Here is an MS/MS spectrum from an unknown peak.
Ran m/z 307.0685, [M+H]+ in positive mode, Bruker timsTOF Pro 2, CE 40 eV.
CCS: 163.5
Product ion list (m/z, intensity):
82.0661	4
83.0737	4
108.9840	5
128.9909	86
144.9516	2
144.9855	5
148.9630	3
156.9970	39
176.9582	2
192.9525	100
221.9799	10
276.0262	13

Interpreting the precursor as [M+H]+ gives M = 307.0685 - 1.0073, i.e. 306.0612 Da.
75 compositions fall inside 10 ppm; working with C12H16ClFN2O2S (+2.3 ppm; RDBE 5).
Candidate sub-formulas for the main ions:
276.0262 C11H12ClFNO2S+, loss of methylamine (CH5N)
221.9799 C7H6ClFNO2S+, loss of C5H11N
192.9525 C6H3ClFO2S+, loss of C6H14N2
128.9909 C6H3ClF+, loss of C6H14N2O2S
108.9840 C6H2Cl+, loss of C6H15FN2O2S
Fragment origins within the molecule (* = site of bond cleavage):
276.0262 *C1CCN(S(=O)(=O)c2cccc(Cl)c2F)CC1
192.9525 *S(=O)(=O)c1cccc(Cl)c1F
128.9909 *c1cccc(Cl)c1F
108.9840 *c1cccc(Cl)c1*
The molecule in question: 1-(3-chloro-2-fluorobenzenesulfonyl)-N-methylpiperidin-4-amine (C12H16ClFN2O2S), SMILES CNC1CCN(S(=O)(=O)c2cccc(Cl)c2F)CC1.
